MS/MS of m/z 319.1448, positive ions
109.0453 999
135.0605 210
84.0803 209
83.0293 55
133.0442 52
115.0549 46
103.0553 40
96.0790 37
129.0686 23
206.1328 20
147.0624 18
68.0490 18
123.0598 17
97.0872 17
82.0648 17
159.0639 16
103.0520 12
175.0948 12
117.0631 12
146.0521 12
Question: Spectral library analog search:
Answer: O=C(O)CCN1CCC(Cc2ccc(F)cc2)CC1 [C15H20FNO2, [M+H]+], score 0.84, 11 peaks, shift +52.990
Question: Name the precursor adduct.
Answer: [M+H]+
Question: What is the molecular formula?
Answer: C17H19FN2O3
Question: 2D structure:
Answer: O=C(O)c1coc(CN2CCCCC2Cc2ccccc2F)n1
Question: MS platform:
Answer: Bruker timsTOF Pro 2
Question: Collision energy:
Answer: 60 eV
Question: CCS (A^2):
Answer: 168.7
